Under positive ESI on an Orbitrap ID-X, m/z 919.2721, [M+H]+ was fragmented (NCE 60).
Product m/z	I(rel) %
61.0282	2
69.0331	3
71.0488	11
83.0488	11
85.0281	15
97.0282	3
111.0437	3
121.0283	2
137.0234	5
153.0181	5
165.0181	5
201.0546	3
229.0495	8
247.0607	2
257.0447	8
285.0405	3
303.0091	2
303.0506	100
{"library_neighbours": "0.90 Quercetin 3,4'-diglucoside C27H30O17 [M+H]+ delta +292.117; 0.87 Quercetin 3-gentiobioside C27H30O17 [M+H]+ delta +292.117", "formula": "C39H50O25", "precursor_ion": "C39H51O25+", "diagnostic_ions": "153.0181 = flavonoid A-ring RDA ion (1,3A+)", "class": "Phenylpropanoids and polyketides > Flavonoids > Flavonoid glycosides", "groups": "phenol; alcohol; glycoside; benzene ring", "smiles": "CC1OC(OCC2OC(Oc3c(-c4ccc(O)c(O)c4)oc4cc(O)cc(O)c4c3=O)C(OC3OC(C)C(O)C(OC4OC(CO)C(O)C(O)C4O)C3O)C(O)C2O)C(O)C(O)C1O", "reported_from": "Monteverdia aquifolia"}
